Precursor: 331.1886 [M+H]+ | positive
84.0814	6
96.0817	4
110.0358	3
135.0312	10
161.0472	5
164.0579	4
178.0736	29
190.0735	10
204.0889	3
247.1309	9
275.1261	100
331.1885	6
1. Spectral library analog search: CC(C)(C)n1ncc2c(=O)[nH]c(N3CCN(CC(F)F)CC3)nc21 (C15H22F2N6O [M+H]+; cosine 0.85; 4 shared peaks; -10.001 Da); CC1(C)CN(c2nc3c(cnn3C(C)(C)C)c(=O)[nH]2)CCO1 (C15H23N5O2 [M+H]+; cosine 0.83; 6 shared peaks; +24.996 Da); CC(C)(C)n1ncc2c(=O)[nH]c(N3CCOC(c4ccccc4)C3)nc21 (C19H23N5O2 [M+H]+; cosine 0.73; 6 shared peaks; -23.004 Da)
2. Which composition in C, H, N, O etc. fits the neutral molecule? C16H22N6O2
3. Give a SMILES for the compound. CC(C)(C)n1ncc2c(=O)[nH]c(N3CCN(C4CC4)C(=O)C3)nc21
4. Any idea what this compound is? 4-{1-tert-butyl-4-oxo-1H,4H,5H-pyrazolo[3,4-d]pyrimidin-6-yl}-1-cyclopropylpiperazin-2-one
5. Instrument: Bruker timsTOF Pro 2
6. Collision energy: stepped 20/40/60 eV
7. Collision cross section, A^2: 184.7
